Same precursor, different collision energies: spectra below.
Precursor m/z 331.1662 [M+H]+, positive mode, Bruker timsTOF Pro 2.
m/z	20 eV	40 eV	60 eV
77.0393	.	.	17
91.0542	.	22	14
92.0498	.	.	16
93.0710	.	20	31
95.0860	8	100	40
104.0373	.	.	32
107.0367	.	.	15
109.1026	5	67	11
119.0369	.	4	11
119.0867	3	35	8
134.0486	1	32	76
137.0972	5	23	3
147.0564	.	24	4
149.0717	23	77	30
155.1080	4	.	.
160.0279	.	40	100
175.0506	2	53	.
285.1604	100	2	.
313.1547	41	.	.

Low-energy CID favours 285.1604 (C17H21N2O2+), whereas high-energy CID favours 160.0279 (C8H4N2O2+).
- What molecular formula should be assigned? C18H22N2O4
- Please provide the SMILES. COc1ccc(C#N)cc1NC(=O)CC1(C(=O)O)CCCCCC1
